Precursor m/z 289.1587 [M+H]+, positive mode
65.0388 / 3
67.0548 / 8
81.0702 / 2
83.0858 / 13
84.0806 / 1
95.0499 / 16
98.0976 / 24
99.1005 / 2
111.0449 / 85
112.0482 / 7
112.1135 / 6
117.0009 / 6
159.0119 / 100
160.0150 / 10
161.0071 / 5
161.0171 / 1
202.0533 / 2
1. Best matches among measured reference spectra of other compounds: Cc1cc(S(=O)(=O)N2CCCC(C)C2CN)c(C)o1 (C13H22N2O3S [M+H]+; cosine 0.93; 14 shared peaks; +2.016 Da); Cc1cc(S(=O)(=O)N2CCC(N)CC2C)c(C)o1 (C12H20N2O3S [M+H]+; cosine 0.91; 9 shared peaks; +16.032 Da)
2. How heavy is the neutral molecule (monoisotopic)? 288.1508
3. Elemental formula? C13H24N2O3S
4. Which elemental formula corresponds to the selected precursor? C13H25N2O3S+
5. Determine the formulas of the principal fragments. 159.0119 C6H7O3S+; 117.0009 C4H5O2S+; 112.1135 C7H14N+; 98.0976 C6H12N+; 95.0499 C6H7O+; 83.0858 C6H11+; 67.0548 C5H7+; 65.0388 C5H5+
6. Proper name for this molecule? N-(3-amino-4-methylpentyl)-N,2,5-trimethylfuran-3-sulfonamide
7. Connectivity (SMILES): Cc1cc(S(=O)(=O)N(C)CCC(N)C(C)C)c(C)o1
8. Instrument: Bruker timsTOF Pro 2
9. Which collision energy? 40 eV
10. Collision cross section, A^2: 168.7
